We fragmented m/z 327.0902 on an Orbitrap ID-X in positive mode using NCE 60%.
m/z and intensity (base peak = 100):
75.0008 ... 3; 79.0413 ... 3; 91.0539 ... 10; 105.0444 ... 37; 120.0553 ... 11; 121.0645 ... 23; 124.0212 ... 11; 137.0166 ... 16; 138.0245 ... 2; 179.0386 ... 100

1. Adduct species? [M+H]+
2. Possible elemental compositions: C16H14N4O2S (-2.5 ppm), C8H16ClFN8OS (-3.4 ppm), C9H14N10S2 (-4.6 ppm); 42 CHNOPSFCl formulas within 5 ppm
3. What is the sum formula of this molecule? C16H14N4O2S
4. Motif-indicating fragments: 121.0645 = methoxybenzyl, 91.0539 = benzyl/tropylium
5. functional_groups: amide; methoxy; benzene ring; pyridine
6. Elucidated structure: COc1ccc(CC(=O)Nc2nnc(-c3cccnc3)s2)cc1
7. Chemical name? EiM08-38386
